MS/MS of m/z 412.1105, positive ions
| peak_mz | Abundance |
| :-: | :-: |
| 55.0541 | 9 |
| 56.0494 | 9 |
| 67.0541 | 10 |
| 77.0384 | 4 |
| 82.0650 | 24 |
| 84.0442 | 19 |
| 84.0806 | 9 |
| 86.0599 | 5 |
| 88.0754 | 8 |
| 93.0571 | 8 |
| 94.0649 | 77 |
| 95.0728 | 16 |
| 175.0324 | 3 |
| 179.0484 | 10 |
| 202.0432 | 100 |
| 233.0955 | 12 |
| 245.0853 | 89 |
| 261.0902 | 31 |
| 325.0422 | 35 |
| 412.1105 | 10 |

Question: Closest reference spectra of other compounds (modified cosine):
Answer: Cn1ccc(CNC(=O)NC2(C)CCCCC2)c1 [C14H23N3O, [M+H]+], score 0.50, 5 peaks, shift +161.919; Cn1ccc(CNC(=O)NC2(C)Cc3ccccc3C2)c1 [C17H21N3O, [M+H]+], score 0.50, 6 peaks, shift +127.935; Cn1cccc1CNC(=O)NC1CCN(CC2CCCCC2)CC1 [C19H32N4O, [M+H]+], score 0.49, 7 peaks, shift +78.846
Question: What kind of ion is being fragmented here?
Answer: [M+H]+
Question: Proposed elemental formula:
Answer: C16H21N5O4S2
Question: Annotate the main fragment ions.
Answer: 325.0422 C12H13N4O3S2+, 261.0902 C10H17N2O4S+, 245.0853 C12H13N4S+, 202.0432 C10H8N3S+, 94.0649 C6H8N+
Question: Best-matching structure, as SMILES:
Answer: O=C(Nc1cccc2nsnc12)C1CCN(S(=O)(=O)N2CCOCC2)CC1
Question: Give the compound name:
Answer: N-(2,1,3-BENZOTHIADIAZOL-4-YL)-1-(MORPHOLINE-4-SULFONYL)PIPERIDINE-4-CARBOXAMIDE
Question: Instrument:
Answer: Orbitrap ID-X, MSn scans merged into one pseudo-MS2
Question: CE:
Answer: stepped or merged NCE 15/20/40/60
